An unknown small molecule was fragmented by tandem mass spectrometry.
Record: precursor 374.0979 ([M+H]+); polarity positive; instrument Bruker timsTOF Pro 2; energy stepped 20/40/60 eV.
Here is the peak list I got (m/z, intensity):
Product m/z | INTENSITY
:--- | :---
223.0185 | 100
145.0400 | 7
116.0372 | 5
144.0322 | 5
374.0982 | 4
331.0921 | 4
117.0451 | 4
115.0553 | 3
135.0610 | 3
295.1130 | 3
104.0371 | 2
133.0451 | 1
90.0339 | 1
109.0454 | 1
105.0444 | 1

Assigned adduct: [M+H]+. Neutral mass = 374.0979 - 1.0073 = 373.0906 Da.
At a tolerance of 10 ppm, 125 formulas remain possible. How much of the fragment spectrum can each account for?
C15H17F2N3O4S -0.4 ppm, 100%
C13H19F3NO6P +1.1 ppm, 99%
C12H16ClN7O5 +1.3 ppm, 99%
C16H21FNO4PS -1.8 ppm, 100%
C18H16FN3O3S +2.6 ppm, 100%
C18H16FN3O3S and C15H17F2N3O4S explain the fragments about equally well. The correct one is C18H16FN3O3S (+2.6 ppm, RDBE 12).
Interpretation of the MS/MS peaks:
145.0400 C8H5N2O+, loss of C10H12FNO2S
144.0322 C8H4N2O+, loss of C10H13FNO2S
135.0610 C9H8F+, loss of C9H9N3O3S
117.0451 C7H5N2+, loss of C11H12FNO3S
116.0372 C7H4N2+, loss of C11H13FNO3S
Candidate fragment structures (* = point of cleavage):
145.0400 *C(=O)c1nc(*)n2ccccc12
144.0322 *C(=O)c1nc(*)n2ccccc12
135.0610 *C1(c2ccccc2F)CC1
117.0451 *c1nc(*)n2ccccc12
Assigned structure CS(=O)(=O)c1nc(C(=O)NC2(c3ccccc3F)CC2)c2ccccn12; molecular formula C18H16FN3O3S.
